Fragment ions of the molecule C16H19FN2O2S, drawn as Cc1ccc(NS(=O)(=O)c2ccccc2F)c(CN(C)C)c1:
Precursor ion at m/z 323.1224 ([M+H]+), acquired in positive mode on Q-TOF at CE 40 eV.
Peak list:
108.0814:2|118.0656:3 = C8H8N+|119.0731:3 = C8H9N+|120.0811:6 = C8H10N+|121.0887:10 = C8H11N+|149.1078:29 = C9H13N2+|179.0735:2|194.0967:100|198.0718:91|199.0789:52|212.0876:6|214.1031:18
Ion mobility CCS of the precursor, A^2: 167.5
